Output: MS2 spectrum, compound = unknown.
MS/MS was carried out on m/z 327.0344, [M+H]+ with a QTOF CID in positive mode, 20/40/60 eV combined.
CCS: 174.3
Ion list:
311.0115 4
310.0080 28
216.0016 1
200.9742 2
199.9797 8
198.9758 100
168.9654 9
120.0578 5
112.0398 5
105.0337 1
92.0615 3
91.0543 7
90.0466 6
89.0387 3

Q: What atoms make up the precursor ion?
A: C13H16BrN2O3+
Q: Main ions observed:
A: 310.0080 C13H13BrNO3+; 198.9758 C8H8BrO+; 168.9654 C7H6Br+; 91.0543 C7H7+; 90.0466 C7H6+
Q: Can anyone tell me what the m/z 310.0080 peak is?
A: C13H13BrNO3+
Q: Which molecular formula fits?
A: C13H15BrN2O3
Q: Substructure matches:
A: amide, methoxy, benzene ring, aryl bromide
Q: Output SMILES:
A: C(N)(=O)C1CC1C(=O)NCc1cc(Br)cc(OC)c1
